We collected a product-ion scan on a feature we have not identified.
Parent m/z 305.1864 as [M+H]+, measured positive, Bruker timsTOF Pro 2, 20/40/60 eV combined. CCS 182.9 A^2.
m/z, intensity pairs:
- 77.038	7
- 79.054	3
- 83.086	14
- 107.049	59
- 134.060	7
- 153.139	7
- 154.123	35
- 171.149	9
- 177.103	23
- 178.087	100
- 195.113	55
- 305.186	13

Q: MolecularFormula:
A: C17H24N2O3
Q: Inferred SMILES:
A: O=C(Cc1cccc(O)c1)NCCNC(=O)CC1CCCC1
